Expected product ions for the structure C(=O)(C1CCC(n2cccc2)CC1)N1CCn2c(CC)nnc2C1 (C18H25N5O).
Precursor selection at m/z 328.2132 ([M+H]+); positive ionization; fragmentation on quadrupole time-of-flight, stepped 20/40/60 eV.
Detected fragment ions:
m/z,интенсивность,отнесение
68.050,5,C4H6N+
79.054,6,C6H7+
80.050,4,C5H6N+
81.070,15,C6H9+
110.072,9,C5H8N3+
120.081,3,C8H10N+
153.114,29,C7H13N4+
176.107,6,C11H14NO+
179.093,3,C8H11N4O+
207.125,4,C10H15N4O+
261.172,15,C14H21N4O+
328.214,100,C18H26N5O+
